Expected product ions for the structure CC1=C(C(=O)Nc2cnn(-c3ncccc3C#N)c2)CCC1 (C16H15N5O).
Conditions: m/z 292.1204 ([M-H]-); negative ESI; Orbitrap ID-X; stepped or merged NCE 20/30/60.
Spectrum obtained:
292.1203  1.00 C16H14N5O- / 184.0624  0.26 C9H6N5- / 265.1091  0.24 C15H13N4O- / 157.0514  0.24 C8H5N4- / 118.0406  0.06 C6H4N3- / 156.0433  0.04 C8H4N4-
